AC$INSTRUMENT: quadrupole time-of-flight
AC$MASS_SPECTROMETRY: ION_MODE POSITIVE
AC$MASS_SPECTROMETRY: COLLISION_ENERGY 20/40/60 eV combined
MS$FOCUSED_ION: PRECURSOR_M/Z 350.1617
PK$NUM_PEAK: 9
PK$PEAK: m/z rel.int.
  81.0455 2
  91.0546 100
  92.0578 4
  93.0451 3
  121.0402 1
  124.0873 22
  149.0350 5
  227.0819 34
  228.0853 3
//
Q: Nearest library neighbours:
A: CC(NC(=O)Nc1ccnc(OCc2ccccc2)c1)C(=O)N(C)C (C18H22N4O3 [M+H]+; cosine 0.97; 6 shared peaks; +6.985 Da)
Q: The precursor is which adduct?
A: [M+H]+
Q: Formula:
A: C19H19N5O2
Q: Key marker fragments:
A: 91.0546 = benzyl/tropylium
Q: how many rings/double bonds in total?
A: 13
Q: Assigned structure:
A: CN(Cc1cnccn1)C(=O)Nc1ccnc(OCc2ccccc2)c1
